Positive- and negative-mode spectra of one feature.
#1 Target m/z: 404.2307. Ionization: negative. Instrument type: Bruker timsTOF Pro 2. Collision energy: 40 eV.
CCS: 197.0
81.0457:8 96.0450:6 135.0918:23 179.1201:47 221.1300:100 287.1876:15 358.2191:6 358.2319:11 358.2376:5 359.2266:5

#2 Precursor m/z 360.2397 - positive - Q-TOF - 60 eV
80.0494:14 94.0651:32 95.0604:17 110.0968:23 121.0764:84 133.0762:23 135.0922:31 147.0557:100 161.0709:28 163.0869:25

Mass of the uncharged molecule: 359.2325 from 404.2307 as [M+HCOO]-; 359.2324 from 360.2397 as [M+H]+.
1. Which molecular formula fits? C19H29N5O2
2. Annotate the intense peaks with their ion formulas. from the [M+H]+ precursor, 161.0709 C9H9N2O+; 147.0557 C8H7N2O+; 135.0922 C8H11N2+; 121.0764 C7H9N2+; 94.0651 C6H8N+
3. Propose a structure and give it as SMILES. CCN1C(=O)CCC(C(=O)NCC2=CCN(C)CC2)C1c1ccnn1C
